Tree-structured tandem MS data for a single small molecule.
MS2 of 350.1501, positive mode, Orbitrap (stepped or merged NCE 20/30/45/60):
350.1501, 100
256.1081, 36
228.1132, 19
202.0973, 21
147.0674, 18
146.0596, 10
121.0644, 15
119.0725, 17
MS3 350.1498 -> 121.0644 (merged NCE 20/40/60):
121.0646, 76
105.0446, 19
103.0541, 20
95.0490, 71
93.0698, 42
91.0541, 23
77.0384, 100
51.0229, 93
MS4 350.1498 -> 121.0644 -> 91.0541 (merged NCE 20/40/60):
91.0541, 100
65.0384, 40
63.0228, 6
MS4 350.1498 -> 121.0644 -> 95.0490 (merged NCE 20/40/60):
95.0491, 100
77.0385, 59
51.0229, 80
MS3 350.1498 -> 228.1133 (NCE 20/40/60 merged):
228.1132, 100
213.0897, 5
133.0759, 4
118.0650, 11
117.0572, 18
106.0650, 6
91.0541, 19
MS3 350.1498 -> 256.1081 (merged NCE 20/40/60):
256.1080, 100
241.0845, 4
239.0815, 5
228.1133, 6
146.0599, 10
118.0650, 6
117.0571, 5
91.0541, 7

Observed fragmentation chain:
C20H20N3O3+ -(C12H11N3O2)-> C8H9O+ -(CH2O)-> C7H7+
C20H20N3O3+ -(C12H11N3O2)-> C8H9O+ -(C2H2)-> C6H7O+
C20H20N3O3+ -(C7H6O2)-> C13H14N3O+
C20H20N3O3+ -(C6H6O)-> C14H14N3O2+
Which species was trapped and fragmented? [M+H]+
So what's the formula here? C20H19N3O3
2D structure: Cc1ccc(Oc2ccc(NC(=O)C(C)Oc3ccccc3)cc2)nn1
